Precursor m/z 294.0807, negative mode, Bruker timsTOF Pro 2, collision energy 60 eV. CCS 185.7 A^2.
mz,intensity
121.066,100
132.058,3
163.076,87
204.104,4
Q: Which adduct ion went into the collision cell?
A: [M-H]-
Q: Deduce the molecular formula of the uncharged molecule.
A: C14H17NO4S
Q: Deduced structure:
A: COCc1ccc(C(=O)NC2(C(=O)O)CCSC2)cc1
Q: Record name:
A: 3-[4-(methoxymethyl)benzamido]thiolane-3-carboxylic acid
